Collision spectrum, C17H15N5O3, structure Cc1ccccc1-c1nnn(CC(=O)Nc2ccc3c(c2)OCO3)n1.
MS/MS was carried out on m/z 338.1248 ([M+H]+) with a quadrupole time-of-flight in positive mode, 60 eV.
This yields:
{(150.0562 15%) "C8H8NO2+",(148.0400 12%) "C8H6NO2+",(136.0399 9%) "C7H6NO2+",(122.0367 2%),(121.0284 6%) "C7H5O2+",(120.0446 31%) "C7H6NO+",(118.0657 9%) "C8H8N+",(117.0573 3%) "C8H7N+",(116.0506 2%) "C8H6N+",(106.0284 4%) "C6H4NO+",(105.0332 3%) "C7H5O+",(92.0501 100%) "C6H6N+",(91.0550 5%) "C7H7+",(80.0138 17%),(77.0392 17%) "C6H5+",(65.0396 7%) "C5H5+"}
